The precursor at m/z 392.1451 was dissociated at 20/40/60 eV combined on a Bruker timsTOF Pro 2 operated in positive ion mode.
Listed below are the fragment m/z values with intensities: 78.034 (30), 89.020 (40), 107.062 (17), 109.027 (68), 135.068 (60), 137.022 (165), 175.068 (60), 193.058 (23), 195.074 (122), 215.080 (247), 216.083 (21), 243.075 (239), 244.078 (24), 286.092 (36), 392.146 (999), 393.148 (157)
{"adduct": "[M+H]+", "precursor_ion": "C17H17F3N7O+", "formula": "C17H16F3N7O", "rdbe": "12", "groups": "pyridine; pyrrolidine; trifluoromethyl", "smiles": "FC(F)(F)C1(c2nc(-c3nnc(C4CC4)[nH]3)no2)CCN(c2ccccn2)C1"}
